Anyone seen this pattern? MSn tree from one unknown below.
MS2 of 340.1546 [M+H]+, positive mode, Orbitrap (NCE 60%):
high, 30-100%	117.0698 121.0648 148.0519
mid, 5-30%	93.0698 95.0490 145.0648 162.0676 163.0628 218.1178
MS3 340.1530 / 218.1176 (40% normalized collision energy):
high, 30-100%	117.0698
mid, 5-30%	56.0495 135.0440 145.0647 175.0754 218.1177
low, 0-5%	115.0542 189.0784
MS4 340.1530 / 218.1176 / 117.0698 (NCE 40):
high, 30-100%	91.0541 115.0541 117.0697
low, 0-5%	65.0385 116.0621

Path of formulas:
C20H22NO4+, minus C7H6O2 gives C13H16NO2+, minus C4H7NO2 gives C9H9+
Which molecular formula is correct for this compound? C20H21NO4
Structure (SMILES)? CC(Oc1ccccc1)C(=O)N1CCC(c2ccc3c(c2)OCO3)C1
